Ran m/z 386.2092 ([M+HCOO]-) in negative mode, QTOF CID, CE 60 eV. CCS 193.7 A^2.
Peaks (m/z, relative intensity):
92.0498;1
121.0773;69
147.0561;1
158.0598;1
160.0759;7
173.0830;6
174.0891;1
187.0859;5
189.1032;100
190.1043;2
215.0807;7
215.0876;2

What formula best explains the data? C20H27N3O2. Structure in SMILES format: C1(C(=O)Nc2cccc(CNC(=O)NCCC3=CCCCC3)c2)CC1.
